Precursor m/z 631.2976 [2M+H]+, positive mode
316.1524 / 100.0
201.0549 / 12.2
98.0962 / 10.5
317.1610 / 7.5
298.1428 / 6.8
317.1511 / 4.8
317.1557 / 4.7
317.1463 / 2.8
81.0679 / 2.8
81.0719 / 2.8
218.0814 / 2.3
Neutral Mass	315.1446
Formula	C16H20F3NO2
Smiles	O=C(NC1CCCC1CO)c1ccc(CCC(F)(F)F)cc1
Instrument	Bruker timsTOF Pro 2
Collision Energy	40 eV
Ccs	247.1
